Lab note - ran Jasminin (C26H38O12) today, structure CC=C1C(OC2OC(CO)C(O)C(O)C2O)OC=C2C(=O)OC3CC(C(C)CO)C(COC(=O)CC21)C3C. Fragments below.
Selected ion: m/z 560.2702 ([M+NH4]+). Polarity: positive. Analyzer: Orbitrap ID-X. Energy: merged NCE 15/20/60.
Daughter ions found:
93.070 162
95.085 725
107.085 188
135.117 248
151.039 999 C8H7O3+
153.128 489
211.061 571 C10H11O5+
363.181 769 C20H27O6+
